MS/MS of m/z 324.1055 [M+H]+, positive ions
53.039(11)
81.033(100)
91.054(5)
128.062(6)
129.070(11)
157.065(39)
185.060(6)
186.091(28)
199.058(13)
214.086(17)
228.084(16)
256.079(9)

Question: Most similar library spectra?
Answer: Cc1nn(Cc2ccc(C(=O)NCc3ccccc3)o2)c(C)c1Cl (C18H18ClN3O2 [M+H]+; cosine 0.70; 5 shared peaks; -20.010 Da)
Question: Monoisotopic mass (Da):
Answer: 323.0980
Question: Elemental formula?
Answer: C19H17NO2S
Question: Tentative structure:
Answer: N(Cc1ccco1)C(=O)C(Sc1ccccc1)c1ccccc1
Question: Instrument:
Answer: Orbitrap ID-X
Question: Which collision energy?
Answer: merged NCE 15/20/60
